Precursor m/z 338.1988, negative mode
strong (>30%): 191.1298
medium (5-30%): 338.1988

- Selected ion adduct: [M-H]-
- Neutral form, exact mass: 339.2059
- Formula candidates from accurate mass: C19H25N5O (+0.5 ppm), C16H34FNOS2 (-1.5 ppm), C17H30N3O2P (-4.4 ppm), C18H29NO5 (+4.4 ppm), C18H30ClN3O (-4.9 ppm); 11 CHNOPSFCl formulas within 5 ppm
- Anyone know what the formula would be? C19H25N5O
- What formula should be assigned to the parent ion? C19H24N5O-
- Annotated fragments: 191.1298 C10H15N4-
- Double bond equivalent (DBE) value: 10
- Tentative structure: Cc1cc(NC2CCN(C(=O)Nc3ccc(C)c(C)c3)CC2)ncn1
- Instrument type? Orbitrap ID-X
- Energy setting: NCE 15%
